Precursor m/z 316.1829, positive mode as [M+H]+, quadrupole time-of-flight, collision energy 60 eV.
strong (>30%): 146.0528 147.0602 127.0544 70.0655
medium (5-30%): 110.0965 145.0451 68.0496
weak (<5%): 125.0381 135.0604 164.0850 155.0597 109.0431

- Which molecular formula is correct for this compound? C18H22FN3O
- Structure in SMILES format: O=C(NCC1CCN1C1CC1)NC1C2Cc3cc(F)ccc3C21
- Which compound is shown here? 1-[(1-cyclopropylazetidin-2-yl)methyl]-3-{4-fluoro-1H,1aH,6H,6aH-cyclopropa[a]inden-1-yl}urea
